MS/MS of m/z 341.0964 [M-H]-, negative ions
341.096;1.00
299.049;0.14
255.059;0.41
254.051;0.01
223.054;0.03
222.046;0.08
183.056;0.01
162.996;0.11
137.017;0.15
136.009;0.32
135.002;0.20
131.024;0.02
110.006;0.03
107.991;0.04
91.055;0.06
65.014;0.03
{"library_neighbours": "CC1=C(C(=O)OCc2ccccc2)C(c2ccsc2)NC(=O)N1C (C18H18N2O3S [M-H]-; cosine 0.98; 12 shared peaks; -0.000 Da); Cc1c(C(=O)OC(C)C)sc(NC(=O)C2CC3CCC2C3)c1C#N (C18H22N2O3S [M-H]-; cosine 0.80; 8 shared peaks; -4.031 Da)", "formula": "C18H18N2O3S", "fragments": "299.049 C15H11N2O3S-; 255.059 C14H11N2OS-; 222.046 C10H10N2O2S-; 162.996 C7H3N2OS-; 137.017 C6H5N2S-; 136.009 C6H4N2S-; 135.002 C6H3N2S-; 91.055 C7H7-", "neutral_losses": "C3H6 (propene) to 299.049", "groups": "ester; amide; nitrile; benzene ring; thiophene", "smiles": "Cc1c(C(=O)OC(C)C)sc(NC(=O)Cc2ccccc2)c1C#N", "name": "isopropyl 4-cyano-3-methyl-5-[(phenylacetyl)amino]-2-thiophenecarboxylate", "instrument": "Orbitrap ID-X", "collision_energy": "stepped or merged NCE 20/45/60"}
